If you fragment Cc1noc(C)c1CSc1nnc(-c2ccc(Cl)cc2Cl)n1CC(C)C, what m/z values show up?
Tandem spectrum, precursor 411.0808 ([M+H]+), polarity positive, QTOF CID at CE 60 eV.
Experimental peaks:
- Dominant (30-100%): 68.0499, 153.0217, 171.9722, 187.9909, 245.9658
Ion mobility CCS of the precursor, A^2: 191.4
